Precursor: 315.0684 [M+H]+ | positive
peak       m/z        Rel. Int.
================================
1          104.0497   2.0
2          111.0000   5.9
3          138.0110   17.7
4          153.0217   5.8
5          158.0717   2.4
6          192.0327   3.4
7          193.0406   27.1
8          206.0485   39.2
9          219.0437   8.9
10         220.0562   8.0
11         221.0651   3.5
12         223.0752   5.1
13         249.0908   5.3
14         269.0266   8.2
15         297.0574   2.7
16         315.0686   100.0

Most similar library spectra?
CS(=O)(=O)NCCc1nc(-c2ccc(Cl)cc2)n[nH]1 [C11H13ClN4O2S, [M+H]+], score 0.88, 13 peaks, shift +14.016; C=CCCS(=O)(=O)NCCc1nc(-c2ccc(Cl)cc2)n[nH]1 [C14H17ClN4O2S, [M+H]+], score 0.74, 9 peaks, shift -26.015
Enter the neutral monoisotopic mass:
314.0604
What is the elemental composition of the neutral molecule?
C12H15ClN4O2S
Which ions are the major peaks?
269.0266 C10H10ClN4OS+; 219.0437 C10H8ClN4+; 206.0485 C10H9ClN3+
Please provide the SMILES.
c1cc(Cl)ccc1-c1n[nH]c(CCNS(=O)(=O)CC)n1
What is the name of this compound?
N-{2-[3-(4-chlorophenyl)-1H-1,2,4-triazol-5-yl]ethyl}ethane-1-sulfonamide
MS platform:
Bruker timsTOF Pro 2
Which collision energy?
20/40/60 eV combined
Collision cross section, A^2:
169.9
